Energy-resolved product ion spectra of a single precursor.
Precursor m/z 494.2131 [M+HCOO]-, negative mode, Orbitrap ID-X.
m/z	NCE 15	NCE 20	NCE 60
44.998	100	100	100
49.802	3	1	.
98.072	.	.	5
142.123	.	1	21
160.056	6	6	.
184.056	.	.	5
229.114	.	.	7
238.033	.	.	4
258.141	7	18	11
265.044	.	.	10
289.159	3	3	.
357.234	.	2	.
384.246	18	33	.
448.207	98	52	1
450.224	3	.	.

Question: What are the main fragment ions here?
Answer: 448.207 C23H31FN3O3S-, 384.246 C23H31FN3O-, 258.141 C15H17FN3-
Question: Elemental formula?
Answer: C23H32FN3O3S
Question: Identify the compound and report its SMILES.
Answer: CCCC(CCC)C(=O)N1CCCN(C2=NS(=O)(=O)C(c3ccc(F)cc3)=C2C)CC1
Question: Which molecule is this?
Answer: 1-{4-[5-(4-FLUOROPHENYL)-4-METHYL-1,1-DIOXIDO-3-ISOTHIAZOLYL]-1,4-DIAZEPAN-1-YL}-2-PROPYL-1-PENTANONE
